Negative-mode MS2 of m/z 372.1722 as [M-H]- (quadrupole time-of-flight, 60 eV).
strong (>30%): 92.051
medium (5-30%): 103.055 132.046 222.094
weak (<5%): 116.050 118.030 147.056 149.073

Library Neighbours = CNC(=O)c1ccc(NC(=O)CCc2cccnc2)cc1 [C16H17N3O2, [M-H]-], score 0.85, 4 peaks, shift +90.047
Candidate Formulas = C23H23N3O2 (+1.2 ppm), C13H29FN3O6P (+4.5 ppm), C17H25F2N3O4 (-4.9 ppm), C15H24FN5O5 (+8.9 ppm); 69 CHNOPSFCl formulas within 10 ppm
Formula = C23H23N3O2
Precursor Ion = C23H22N3O2-
Fragments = 222.094 C15H12NO-; 132.046 C8H6NO-; 92.051 C6H6N-
Smiles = O=C(CCc1ccccn1)NC(Cc1ccccc1)C(=O)Nc1ccccc1
